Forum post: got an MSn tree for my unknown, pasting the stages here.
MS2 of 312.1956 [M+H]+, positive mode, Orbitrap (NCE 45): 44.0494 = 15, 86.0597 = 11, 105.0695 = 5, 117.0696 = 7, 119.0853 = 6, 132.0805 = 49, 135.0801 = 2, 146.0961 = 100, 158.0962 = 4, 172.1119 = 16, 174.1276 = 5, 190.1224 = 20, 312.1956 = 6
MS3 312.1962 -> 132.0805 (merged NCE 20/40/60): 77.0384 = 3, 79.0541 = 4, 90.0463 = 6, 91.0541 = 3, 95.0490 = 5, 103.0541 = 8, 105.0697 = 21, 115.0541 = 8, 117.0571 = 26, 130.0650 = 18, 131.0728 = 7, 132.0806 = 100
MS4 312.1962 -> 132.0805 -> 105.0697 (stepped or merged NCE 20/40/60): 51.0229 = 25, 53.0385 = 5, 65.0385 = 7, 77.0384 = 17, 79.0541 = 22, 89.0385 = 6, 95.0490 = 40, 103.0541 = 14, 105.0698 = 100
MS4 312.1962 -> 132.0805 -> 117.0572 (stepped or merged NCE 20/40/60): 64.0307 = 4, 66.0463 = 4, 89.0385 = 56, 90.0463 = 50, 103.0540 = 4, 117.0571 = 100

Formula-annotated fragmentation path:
C20H26NO2+ -(C11H16O2)-> C9H10N+ -(CHN)-> C8H9+
C20H26NO2+ -(C11H16O2)-> C9H10N+ -(CH3)-> C8H7N+
formula	C20H25NO2
smiles	Cc1cccc(C)c1OCC(O)CN1CCc2ccccc2C1
